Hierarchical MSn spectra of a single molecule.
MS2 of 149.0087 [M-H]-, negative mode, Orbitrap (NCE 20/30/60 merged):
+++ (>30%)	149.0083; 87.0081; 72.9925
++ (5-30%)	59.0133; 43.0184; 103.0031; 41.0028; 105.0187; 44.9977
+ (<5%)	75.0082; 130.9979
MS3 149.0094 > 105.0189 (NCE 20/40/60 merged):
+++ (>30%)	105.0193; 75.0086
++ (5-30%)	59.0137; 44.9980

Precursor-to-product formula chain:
C4H5O6- -(CO2)-> C3H5O4-
Question: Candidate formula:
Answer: C4H6O6
Question: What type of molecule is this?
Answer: Organooxygen compounds / Carbohydrates and carbohydrate conjugates
Question: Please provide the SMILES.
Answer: C(=O)(O)C(O)C(O)C(=O)O
Question: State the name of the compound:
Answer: Tartaric acid
